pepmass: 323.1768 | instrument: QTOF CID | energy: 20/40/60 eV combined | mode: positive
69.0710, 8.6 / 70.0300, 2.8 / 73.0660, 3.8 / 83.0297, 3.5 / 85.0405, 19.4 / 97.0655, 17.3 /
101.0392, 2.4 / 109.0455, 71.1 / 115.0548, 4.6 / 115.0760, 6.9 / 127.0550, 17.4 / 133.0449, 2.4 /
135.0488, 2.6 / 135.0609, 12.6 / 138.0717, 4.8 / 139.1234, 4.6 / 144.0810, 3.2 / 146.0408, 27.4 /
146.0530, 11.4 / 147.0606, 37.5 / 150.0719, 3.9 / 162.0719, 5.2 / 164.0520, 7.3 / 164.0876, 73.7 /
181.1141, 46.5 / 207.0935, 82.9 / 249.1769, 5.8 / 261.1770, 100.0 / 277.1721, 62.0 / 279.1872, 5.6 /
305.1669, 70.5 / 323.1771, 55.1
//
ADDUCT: [M+H]+
PRECURSOR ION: C17H24FN2O3+
FORMULA: C17H23FN2O3
GROUPS: carboxylic acid, amide, primary amine, benzene ring, pyrrolidine, aryl fluoride
NAME: rac-2-[(3R,4S)-3-amino-4-(2-fluorophenyl)pyrrolidine-1-carbonyl]-2-ethylbutanoic acid
SMILES: CCC(CC)(C(=O)O)C(=O)N1CC(N)C(c2ccccc2F)C1
